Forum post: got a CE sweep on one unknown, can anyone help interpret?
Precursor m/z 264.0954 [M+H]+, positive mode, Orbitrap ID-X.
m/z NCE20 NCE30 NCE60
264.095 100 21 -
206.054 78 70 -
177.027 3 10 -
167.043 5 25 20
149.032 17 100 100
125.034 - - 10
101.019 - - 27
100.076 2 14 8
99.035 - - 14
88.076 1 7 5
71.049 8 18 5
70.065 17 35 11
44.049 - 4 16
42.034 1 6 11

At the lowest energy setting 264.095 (C10H13F3N3O2+) is the base peak; at the highest, 149.032 (C5H4F3N2+) is.
For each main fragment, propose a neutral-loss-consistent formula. 206.054 C7H7F3N3O+; 149.032 C5H4F3N2+; 100.076 C5H10NO+; 99.035 C4H4FN2+; 71.049 C4H7O+; 70.065 C4H8N+; 44.049 C2H6N+; 42.034 C2H4N+. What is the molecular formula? C10H12F3N3O2. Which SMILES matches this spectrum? O=C(Cn1ccc(C(F)(F)F)n1)N1CC(CO)C1.
